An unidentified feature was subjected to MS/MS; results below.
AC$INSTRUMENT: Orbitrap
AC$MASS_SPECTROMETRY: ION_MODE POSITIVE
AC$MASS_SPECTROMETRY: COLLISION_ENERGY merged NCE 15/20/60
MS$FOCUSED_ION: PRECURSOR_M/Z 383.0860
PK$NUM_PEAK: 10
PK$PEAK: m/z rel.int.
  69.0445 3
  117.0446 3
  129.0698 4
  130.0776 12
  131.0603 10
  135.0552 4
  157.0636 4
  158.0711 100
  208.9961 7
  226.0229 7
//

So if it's [M+H]+, the molecule itself is 383.0860 - 1.0073 = 382.0787 Da.
Allowing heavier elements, C19H19BrN4 fits at -1.5 ppm (RDBE 12).
How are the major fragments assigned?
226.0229 C10H13BrN+, loss of C9H7N3
208.9961 C10H10Br+, loss of C9H10N4
158.0711 C9H8N3+, loss of C10H12BrN
157.0636 C9H7N3+, loss of C10H13BrN
131.0603 C8H7N2+, loss of C11H13BrN2
130.0776 C10H10+, loss of C9H10BrN4
129.0698 C10H9+, loss of C9H11BrN4
Cleaved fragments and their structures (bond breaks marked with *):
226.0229 *NCC1(c2cccc(Br)c2)CC1
208.9961 *CC1(c2cccc(Br)c2)CC1
158.0711 *C(c1cccnc1)c1ncc[nH]1
157.0636 *C(c1cccnc1)c1ncc[nH]1
The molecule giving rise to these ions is c1ccc(Br)cc1C1(CNC(c2cccnc2)c2ncc[nH]2)CC1 (C19H19BrN4).
